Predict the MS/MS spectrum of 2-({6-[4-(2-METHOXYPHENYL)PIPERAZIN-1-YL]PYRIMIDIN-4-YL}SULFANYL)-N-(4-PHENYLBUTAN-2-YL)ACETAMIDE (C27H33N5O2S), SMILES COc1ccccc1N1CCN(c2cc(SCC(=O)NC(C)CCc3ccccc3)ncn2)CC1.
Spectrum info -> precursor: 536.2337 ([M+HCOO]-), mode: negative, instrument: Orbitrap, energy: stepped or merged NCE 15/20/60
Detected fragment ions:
44.998:1.00
108.056:0.06
134.060:0.04
136.051:0.02
154.044:0.11
160.076:0.02
166.044:0.03
285.134:0.04
315.128:0.09
490.227:0.11
536.231:0.02
